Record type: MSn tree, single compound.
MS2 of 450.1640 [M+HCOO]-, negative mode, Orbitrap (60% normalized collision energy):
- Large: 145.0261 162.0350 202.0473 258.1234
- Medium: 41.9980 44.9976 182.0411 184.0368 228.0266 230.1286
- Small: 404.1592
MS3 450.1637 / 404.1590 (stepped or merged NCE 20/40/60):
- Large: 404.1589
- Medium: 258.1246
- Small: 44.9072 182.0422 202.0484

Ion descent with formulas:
C22H23F3N3O4-, minus CH2O2 gives C21H21F3N3O2-
Question: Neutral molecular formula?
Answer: C21H22F3N3O2
Question: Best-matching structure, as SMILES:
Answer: O=C(CNC(=O)c1cccc(C(F)(F)F)c1)NC1CCN(Cc2ccccc2)C1
